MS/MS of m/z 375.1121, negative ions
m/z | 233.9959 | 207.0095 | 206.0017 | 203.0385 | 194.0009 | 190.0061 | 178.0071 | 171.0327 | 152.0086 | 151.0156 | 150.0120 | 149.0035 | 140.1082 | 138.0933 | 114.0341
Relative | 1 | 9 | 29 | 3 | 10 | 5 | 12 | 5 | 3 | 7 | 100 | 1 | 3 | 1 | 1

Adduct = [M-H]-
Formula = C19H21ClN2O4
Fragments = 206.0017 C10H5ClNO2-; 178.0071 C9H5ClNO-; 150.0120 C8H5ClN-
Groups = ester, amide, benzene ring, indole, morpholine, aryl chloride
Smiles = O=C(OCC(=O)N1CCOC2CCCCC21)c1cc2cc(Cl)ccc2[nH]1
Instrument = Bruker timsTOF Pro 2
Collision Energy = 40 eV
Ccs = 188.6
